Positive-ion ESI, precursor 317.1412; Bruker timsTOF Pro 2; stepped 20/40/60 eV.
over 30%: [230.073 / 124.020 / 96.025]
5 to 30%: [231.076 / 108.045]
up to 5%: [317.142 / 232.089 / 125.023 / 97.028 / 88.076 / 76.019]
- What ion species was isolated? [M+H]+
- Deduce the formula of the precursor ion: C16H18FN4O2+
- Neutral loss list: C4H9NO (morpholine) to 230.073
- Determine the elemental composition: C16H17FN4O2
- Index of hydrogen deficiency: 10
- Functional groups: amide; tertiary amine; pyridine; morpholine; aryl fluoride
- Identify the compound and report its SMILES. N(C(=O)c1cncc(F)c1)c1ccc(CN2CCOCC2)cn1
